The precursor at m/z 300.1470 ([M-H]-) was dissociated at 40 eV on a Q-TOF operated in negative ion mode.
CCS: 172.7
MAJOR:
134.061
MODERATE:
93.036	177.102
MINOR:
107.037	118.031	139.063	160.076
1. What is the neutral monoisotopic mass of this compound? 301.1539
2. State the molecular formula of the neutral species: C15H19N5O2
3. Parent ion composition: C15H18N5O2-
4. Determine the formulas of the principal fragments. 177.102 C10H13N2O-; 160.076 C10H10NO-; 139.063 C5H7N4O-; 134.061 C8H8NO-; 107.037 C4H3N4-; 93.036 C6H5O-
5. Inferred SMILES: CC(C(=O)N1CCN(c2ccccc2O)CC1)n1cncn1
